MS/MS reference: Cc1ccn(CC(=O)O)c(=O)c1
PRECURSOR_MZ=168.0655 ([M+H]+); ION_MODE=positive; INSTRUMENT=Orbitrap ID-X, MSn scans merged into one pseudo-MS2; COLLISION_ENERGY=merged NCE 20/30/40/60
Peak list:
65.0384 15
79.0415 9
93.0571 10
94.0650 100
110.0599 22
122.0598 55
150.0547 37
168.0653 23
